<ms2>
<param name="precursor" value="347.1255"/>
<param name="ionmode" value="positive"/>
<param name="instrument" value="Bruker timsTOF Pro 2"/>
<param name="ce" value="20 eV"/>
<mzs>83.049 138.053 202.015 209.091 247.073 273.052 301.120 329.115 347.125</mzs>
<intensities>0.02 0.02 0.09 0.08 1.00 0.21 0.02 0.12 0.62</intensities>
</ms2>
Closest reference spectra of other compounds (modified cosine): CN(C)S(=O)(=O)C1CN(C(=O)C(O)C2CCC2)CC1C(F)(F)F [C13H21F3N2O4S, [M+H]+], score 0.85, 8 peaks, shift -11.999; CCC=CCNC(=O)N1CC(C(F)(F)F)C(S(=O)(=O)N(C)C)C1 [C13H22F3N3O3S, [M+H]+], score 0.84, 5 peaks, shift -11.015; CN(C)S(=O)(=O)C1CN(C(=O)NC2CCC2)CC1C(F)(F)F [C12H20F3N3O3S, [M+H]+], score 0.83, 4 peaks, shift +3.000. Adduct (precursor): [M+H]+. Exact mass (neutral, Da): 346.1174. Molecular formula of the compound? C12H21F3N2O4S. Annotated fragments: 329.115 C12H20F3N2O3S+, 273.052 C8H12F3N2O3S+, 247.073 C7H14F3N2O2S+, 202.015 C5H7F3NO2S+. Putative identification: (3S,4S)-1-[(2R)-2-hydroxy-3-methylbutanoyl]-N,N-dimethyl-4-(trifluoromethyl)pyrrolidine-3-sulfonamide. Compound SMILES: CC(C)C(O)C(=O)N1CC(C(F)(F)F)C(S(=O)(=O)N(C)C)C1.
